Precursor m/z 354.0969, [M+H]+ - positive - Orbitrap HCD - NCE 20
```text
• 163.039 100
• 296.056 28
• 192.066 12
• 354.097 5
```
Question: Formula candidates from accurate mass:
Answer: C11H16F5NO6 (-0.4 ppm), C19H15NO6 (-0.9 ppm), C12H12FN7O5 (+3.5 ppm), C12H12F5N5O2 (-4.2 ppm); 49 CHNOPSFCl formulas within 5 ppm
Question: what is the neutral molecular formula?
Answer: C19H15NO6
Question: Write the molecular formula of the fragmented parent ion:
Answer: C19H16NO6+
Question: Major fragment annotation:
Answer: 296.056 C16H10NO5+, 192.066 C10H10NO3+, 163.039 C9H7O3+
Question: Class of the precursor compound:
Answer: Hydroxycoumarins
Question: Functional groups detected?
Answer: ketone, nitro, benzene ring
Question: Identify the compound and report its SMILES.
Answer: CC(=O)CC(c1ccc([N+](=O)[O-])cc1)c1c(O)c2ccccc2oc1=O
Question: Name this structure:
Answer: Acenocoumarol
